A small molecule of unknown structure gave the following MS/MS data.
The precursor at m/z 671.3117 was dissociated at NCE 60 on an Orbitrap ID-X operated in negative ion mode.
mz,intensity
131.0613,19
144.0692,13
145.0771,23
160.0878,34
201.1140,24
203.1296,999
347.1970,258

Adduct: [M+Cl]-
Neutral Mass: 636.3437
Precursor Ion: C38H40ClN10-
Fragments: 347.1970 C20H23N6-; 160.0878 C9H10N3-
Formula: C38H40N10
Rdbe: 24
Groups: tertiary amine, benzene ring, imidazole
Smiles: Cc1ccc2nc(CN(CCN(Cc3nc4ccc(C)cc4[nH]3)Cc3nc4ccc(C)cc4[nH]3)Cc3nc4ccc(C)cc4[nH]3)[nH]c2c1
